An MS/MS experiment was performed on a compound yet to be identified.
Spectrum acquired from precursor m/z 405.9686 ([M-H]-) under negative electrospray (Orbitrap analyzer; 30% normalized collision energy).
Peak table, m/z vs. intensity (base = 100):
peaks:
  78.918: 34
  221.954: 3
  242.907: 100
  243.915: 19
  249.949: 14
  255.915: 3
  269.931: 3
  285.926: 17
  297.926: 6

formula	C14H15BrClNO6
smiles	OCC1OC(Oc2c[nH]c3ccc(Br)c(Cl)c23)C(O)C(O)C1O
name	X-Gal
